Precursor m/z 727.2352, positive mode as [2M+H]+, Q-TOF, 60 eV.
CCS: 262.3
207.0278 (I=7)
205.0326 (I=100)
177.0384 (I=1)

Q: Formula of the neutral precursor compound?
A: C18H21NO5S
Q: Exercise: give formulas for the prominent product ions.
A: 205.0326 C11H9O2S+
Q: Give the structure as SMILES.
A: COc1ccc2sc(C(=O)N(CC(=O)O)C3CCOCC3)c(C)c2c1
